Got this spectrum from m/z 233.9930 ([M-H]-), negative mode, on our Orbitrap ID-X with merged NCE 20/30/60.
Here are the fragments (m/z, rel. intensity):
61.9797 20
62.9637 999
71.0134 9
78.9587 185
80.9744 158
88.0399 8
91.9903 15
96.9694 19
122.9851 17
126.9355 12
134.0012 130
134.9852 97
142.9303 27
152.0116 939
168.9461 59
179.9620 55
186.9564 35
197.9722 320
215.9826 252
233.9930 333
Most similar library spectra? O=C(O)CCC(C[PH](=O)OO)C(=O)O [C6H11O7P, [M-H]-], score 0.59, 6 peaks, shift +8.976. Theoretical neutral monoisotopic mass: 235.0011. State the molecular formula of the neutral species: C3H11NO7P2. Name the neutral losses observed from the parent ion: H2O (water) to 215.9826, H4O2 (two waters) to 197.9722. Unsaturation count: 0. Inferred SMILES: NCCC(O)(P(=O)(O)O)P(=O)(O)O. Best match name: Pamidronic acid.
